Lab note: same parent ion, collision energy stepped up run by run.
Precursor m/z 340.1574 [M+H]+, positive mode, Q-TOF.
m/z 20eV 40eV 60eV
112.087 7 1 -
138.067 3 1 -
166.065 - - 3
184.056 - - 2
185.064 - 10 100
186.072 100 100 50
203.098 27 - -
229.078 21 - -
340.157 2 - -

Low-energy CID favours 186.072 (C12H9FN+), whereas high-energy CID favours 185.064 (C12H8FN+).
formula: C18H18FN5O
smiles: Cc1nn(C)cc1NC(=O)NC(c1cccc(F)c1)c1ccccn1
